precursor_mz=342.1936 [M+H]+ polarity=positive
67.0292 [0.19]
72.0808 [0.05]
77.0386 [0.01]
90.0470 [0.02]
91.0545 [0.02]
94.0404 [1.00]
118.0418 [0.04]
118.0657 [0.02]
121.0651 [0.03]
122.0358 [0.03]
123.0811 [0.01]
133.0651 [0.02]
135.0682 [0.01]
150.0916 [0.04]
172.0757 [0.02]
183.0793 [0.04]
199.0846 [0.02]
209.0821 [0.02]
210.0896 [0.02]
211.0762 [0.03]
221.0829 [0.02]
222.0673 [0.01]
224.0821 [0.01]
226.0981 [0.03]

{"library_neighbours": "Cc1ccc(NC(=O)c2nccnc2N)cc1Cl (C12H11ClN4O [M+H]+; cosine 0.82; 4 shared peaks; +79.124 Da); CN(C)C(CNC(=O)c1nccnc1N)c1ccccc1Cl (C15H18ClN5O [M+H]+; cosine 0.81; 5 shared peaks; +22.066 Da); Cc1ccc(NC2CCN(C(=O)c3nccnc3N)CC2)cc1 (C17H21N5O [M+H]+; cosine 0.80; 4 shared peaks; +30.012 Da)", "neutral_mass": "341.1852", "candidate_formulas": "C14H31NO6S (-2.6 ppm), C12H25F2N5O4 (-3.3 ppm), C18H23N5O2 (+3.4 ppm), C13H29FN3O4P (-4.8 ppm), C15H24F5N3 (-8.0 ppm); 31 CHNOPSFCl formulas within 10 ppm", "formula": "C18H23N5O2", "rdbe": "10", "groups": "amide, methoxy, tertiary amine, benzene ring, pyrrolidine", "smiles": "COc1cccc(C(CNC(=O)c2nccnc2N)N2CCCC2)c1", "instrument": "Bruker timsTOF Pro 2", "collision_energy": "60 eV", "ccs": "182.5"}
